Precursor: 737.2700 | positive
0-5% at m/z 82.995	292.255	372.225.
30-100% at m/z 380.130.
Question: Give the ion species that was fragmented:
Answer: [2M+Na]+
Question: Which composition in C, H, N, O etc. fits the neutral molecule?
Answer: C15H18F3N5O2
Question: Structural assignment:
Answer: COC1CC(c2ncc[nH]2)N(C(=O)c2cnn(CCC(F)(F)F)c2)C1
Question: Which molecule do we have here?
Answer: 4-[(4R)-2-(1H-imidazol-2-yl)-4-methoxypyrrolidine-1-carbonyl]-1-(3,3,3-trifluoropropyl)-1H-pyrazole
Question: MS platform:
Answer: Bruker timsTOF Pro 2
Question: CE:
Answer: 40 eV
Question: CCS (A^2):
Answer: 262.1
